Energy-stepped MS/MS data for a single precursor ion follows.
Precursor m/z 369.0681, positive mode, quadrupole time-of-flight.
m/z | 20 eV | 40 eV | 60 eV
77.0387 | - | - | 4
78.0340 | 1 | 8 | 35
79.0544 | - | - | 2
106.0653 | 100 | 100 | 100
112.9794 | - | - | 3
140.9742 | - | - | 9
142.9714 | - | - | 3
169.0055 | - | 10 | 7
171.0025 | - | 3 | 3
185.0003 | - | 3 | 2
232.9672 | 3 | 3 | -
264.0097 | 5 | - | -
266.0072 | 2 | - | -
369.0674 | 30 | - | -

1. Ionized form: [M+H]+
2. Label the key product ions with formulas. 169.0055 C8H6ClO2+; 106.0653 C7H8N+; 78.0340 C5H4N+
3. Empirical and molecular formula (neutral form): C16H17ClN2O4S
4. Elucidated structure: CC(c1ccccn1)N(C)S(=O)(=O)c1cc2c(cc1Cl)OCCO2
5. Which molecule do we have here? 7-chloro-N-methyl-N-[1-(pyridin-2-yl)ethyl]-2,3-dihydro-1,4-benzodioxine-6-sulfonamide
